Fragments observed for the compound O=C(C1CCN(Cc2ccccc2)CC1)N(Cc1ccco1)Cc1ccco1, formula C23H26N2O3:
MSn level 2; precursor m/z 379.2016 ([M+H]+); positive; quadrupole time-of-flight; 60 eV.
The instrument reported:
65.0390|3[C5H5+] 81.0338|32[C5H5O+] 91.0546|100[C7H7+] 172.1129|2[C12H14N+]
Collision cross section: 190.1
